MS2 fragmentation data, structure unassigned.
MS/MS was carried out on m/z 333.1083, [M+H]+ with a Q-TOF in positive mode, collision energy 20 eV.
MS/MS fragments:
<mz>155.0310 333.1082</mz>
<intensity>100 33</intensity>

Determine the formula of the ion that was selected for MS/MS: C14H19F2N2O3S+
Note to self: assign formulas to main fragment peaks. 155.0310 C8H5F2O+
Best-fit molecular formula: C14H18F2N2O3S
In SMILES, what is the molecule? Cc1cc(C(=O)N2CCN(S(C)(=O)=O)C(C)C2)c(F)cc1F
